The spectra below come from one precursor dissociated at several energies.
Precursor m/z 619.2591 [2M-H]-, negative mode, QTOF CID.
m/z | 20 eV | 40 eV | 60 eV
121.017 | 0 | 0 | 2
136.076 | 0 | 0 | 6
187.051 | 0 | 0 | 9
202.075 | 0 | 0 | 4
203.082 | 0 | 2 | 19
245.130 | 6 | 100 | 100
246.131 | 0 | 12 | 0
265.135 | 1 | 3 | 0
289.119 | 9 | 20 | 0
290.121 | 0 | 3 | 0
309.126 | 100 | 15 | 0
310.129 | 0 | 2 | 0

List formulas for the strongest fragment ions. 309.126 C15H18FN2O4-, 289.119 C15H17N2O4-, 203.082 C11H11N2O2-. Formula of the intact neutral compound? C15H19FN2O4. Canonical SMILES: CC(C)Oc1ccc(C(=O)N2CC(F)CC2CC(=O)O)cn1.
